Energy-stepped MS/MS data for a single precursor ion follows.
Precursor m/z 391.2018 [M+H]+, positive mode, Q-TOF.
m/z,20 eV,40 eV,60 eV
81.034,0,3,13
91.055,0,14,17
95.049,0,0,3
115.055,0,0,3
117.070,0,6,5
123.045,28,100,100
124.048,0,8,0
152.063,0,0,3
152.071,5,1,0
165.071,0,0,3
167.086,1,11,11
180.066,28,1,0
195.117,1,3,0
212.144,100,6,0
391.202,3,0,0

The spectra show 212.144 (C15H18N+) as the strongest signal at low energy, with 123.045 (C7H7O2+) taking its place at high energy.
- Fragment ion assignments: 212.144 C15H18N+; 180.066 C9H10NO3+; 167.086 C13H11+; 123.045 C7H7O2+; 91.055 C7H7+; 81.034 C5H5O+
- Identify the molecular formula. C24H26N2O3
- Candidate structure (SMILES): Cc1cc(C(=O)NCC(=O)NCCC(c2ccccc2)c2ccccc2)c(C)o1
- So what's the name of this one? 2-[(2,5-dimethylfuran-3-yl)formamido]-N-(3,3-diphenylpropyl)acetamide
